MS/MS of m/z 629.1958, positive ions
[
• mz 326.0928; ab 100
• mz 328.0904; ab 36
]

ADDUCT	[2M+Na]+
NEUTRAL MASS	303.1026
FORMULA	C17H18ClNO2
INSTRUMENT	Bruker timsTOF Pro 2
COLLISION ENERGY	40 eV
CCS	243.3
